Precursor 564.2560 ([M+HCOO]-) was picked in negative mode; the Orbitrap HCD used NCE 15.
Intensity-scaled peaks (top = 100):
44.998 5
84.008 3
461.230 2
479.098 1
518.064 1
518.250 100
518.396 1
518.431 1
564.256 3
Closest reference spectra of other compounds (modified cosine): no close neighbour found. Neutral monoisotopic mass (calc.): 519.2594. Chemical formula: C27H33N7O4. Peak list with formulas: 518.250 C27H32N7O4-; 44.998 CHO2-. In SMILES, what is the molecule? CNC(=O)Nc1ccc(-c2nc(N3CC4CCC(C3)O4)c3cnn(C4CCC5(CC4)OCCO5)c3n2)cc1.
